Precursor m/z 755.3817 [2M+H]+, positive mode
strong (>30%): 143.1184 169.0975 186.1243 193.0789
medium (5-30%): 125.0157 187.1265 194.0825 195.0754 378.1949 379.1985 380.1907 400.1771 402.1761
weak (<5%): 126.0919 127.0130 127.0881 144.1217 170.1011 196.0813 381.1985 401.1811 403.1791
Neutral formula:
C20H28ClN3O2
Which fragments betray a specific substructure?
125.0157 = chlorobenzyl
Connectivity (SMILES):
CC(=O)N1CCC(NC(=O)NC(c2cccc(Cl)c2)C2CCCC2)CC1
Structure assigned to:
3-(1-acetylpiperidin-4-yl)-1-[(3-chlorophenyl)(cyclopentyl)methyl]urea
MS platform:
Bruker timsTOF Pro 2
Collision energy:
40 eV
CCS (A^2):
272.0
